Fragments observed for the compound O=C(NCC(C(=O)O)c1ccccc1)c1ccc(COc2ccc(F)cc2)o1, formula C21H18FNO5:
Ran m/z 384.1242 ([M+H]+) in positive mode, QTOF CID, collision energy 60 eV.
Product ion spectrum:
pic 77.0387 intensité 14 <C6H5+>; pic 79.0180 intensité 6 <C5H3O+>; pic 80.0257 intensité 36 <C5H4O+>; pic 91.0542 intensité 2 <C7H7+>; pic 97.0284 intensité 7 <C5H5O2+>; pic 103.0545 intensité 100 <C8H7+>; pic 105.0339 intensité 4 <C7H5O+>; pic 108.0210 intensité 44 <C6H4O2+>; pic 109.0454 intensité 7 <C7H6F+>; pic 115.0546 intensité 26 <C9H7+>; pic 127.0542 intensité 4 <C10H7+>; pic 133.0454 intensité 9; pic 135.0608 intensité 22; pic 143.0498 intensité 2; pic 145.0459 intensité 5 <C10H6F+>; pic 146.0528 intensité 5 <C10H7F+>; pic 163.0561 intensité 30 <C10H8FO+>; pic 171.0443 intensité 3 <C11H7O2+>; pic 191.0510 intensité 6 <C11H8FO2+>
Ion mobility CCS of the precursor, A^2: 183.9
